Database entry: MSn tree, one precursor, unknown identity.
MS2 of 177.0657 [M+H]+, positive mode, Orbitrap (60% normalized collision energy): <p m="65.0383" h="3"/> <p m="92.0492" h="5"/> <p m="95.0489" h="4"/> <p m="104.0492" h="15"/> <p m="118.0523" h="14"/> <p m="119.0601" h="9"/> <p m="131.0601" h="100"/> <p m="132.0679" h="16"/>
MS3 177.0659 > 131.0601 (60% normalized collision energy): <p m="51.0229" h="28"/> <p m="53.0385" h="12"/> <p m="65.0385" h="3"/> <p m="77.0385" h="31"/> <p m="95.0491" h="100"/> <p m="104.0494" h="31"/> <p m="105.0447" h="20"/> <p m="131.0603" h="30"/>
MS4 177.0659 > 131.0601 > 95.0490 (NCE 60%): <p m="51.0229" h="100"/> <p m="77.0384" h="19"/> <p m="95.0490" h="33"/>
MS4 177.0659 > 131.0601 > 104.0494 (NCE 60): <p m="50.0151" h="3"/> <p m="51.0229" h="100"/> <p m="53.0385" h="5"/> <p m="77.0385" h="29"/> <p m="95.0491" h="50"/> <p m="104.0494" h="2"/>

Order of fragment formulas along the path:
C9H9N2O2+ -(CH2O2)-> C8H7N2+ -(CHN)-> C7H6N+
Question: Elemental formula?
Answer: C9H8N2O2
Question: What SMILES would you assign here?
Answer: O=C(O)Cn1cnc2ccccc21
